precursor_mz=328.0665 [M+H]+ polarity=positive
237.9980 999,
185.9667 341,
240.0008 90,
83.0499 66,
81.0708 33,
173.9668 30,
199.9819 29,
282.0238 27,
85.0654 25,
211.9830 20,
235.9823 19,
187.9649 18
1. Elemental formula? C13H18BrN3O2
2. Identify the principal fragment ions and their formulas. 237.9980 C9H9BrN3+, 185.9667 C5H5BrN3+, 83.0499 C5H7O+
3. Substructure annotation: ester, piperidine, pyrimidine, aryl bromide
4. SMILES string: CCOC(=O)CC1CCN(c2ncc(Br)cn2)CC1
5. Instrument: Bruker timsTOF Pro 2
6. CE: 40 eV
7. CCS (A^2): 171.5
